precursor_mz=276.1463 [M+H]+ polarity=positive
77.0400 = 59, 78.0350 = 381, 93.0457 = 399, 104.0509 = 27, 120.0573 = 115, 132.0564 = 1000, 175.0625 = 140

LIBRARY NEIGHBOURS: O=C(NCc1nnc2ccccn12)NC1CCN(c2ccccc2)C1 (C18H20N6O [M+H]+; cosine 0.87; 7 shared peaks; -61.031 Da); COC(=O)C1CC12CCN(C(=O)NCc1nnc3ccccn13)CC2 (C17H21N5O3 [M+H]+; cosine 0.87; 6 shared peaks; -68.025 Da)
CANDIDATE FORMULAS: C13H17N5O2 (+2.9 ppm), C10H21ClF3N3 (+5.1 ppm), C7H19F2N5O4 (-5.4 ppm), C8H17F4N5O (+7.6 ppm), C10H21N5O2S (-9.3 ppm); 12 CHNOPSFCl formulas within 10 ppm
FORMULA: C13H17N5O2
FRAGMENTS: 175.0625 C8H7N4O+, 132.0564 C7H6N3+, 120.0573 C6H6N3+, 93.0457 C5H5N2+, 78.0350 C5H4N+
SMILES: CC1COCCN1C(=O)NCc1nnc2ccccn12
INSTRUMENT: Bruker timsTOF Pro 2
COLLISION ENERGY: 60 eV
CCS: 166.3
